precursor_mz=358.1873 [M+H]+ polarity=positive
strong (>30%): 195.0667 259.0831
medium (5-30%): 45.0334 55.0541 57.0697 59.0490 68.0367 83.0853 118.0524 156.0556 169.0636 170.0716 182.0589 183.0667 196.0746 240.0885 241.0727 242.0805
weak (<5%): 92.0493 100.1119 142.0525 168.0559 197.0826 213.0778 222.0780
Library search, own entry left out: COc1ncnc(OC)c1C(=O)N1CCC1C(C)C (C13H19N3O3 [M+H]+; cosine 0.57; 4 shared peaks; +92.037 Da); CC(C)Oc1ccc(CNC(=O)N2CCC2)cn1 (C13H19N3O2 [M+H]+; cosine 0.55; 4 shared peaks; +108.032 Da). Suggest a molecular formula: C18H23N5O3. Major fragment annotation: 241.0727 C12H9N4O2+; 195.0667 C11H7N4+; 55.0541 C4H7+. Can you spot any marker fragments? 57.0697 = butyl cation. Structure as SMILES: c1(-n2nc(C(=O)NC(CO)C(C)(C)C)c3c2C2CC2C3)c[n+]([O-])ccn1. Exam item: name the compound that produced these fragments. Olorinab. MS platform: Orbitrap ID-X. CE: NCE 60.
